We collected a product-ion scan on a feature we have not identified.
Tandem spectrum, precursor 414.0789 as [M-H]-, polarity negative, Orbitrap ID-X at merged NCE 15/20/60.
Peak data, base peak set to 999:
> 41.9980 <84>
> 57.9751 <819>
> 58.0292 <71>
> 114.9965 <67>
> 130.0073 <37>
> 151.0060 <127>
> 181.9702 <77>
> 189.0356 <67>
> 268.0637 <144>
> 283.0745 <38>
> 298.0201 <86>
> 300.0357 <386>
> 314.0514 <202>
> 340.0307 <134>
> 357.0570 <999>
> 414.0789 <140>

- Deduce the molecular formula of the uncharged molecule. C19H18ClN5O2S
- What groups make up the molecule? amide, imide, urea, thioether, benzene ring, aryl chloride
- In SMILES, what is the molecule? n1nc(SCC(=O)NC(=O)NC)n(-c2ccc(Cl)cc2)c1Cc1ccccc1
